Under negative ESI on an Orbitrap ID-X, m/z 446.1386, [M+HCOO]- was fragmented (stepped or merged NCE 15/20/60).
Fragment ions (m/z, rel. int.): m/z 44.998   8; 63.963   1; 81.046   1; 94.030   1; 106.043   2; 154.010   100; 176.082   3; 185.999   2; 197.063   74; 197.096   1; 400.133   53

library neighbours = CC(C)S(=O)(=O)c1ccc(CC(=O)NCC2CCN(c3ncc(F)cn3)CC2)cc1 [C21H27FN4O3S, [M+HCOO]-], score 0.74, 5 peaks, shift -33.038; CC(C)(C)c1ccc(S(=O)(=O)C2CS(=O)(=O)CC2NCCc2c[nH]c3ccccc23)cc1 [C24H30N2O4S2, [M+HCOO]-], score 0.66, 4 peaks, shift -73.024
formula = C20H23N3O4S
fragments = 400.133 C20H22N3O4S-, 197.063 C10H13O2S-
neutral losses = CH2O2 (formic acid from the adduct) to 400.133
groups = amide, sulfone, benzene ring, furan, pyrazole
smiles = C(NC(=O)Cc1ccc(S(=O)(=O)C(C)C)cc1)c1ccc(-c2ccnn2C)o1
